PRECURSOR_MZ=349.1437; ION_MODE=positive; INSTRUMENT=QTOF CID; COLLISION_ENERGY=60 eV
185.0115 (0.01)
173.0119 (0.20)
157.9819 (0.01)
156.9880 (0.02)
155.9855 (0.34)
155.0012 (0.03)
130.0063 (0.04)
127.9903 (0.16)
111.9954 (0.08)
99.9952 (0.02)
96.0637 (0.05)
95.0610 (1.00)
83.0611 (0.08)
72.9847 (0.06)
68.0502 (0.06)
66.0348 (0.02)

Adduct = [M+H]+
Candidate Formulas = C17H21ClN4O2 (+3.2 ppm), C13H26ClFO7 (+3.8 ppm), C12H22Cl2N8 (+5.7 ppm), C12H21ClF4N4O (+7.0 ppm); 82 CHNOPSFCl formulas within 10 ppm
Formula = C17H21ClN4O2
Fragments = 173.0119 C6H6ClN2O2+; 155.9855 C6H3ClNO2+; 130.0063 C5H5ClNO+; 127.9903 C5H3ClNO+; 111.9954 C5H3ClN+; 95.0610 C5H7N2+; 83.0611 C4H7N2+
Rdbe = 9
Smiles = C1CCCC(Oc2ncc(C(=O)NCc3cn[nH]c3C)cc2Cl)C1
Name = 5-chloro-6-(cyclohexyloxy)-N-[(3-methyl-1H-pyrazol-4-yl)methyl]pyridine-3-carboxamide
